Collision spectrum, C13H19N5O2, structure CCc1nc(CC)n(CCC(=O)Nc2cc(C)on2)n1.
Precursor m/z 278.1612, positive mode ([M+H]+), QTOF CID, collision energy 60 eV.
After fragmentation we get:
mz,intensity,formula
69.008,5,
69.044,5,C3H5N2+
69.992,21,
71.060,6,C3H7N2+
98.072,14,C4H8N3+
99.056,21,C4H7N2O+
111.056,9,C5H7N2O+
111.080,61,
125.035,9,C5H5N2O2+
126.103,100,C6H12N3+
135.056,5,C7H7N2O+
Ion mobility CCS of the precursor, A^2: 166.2
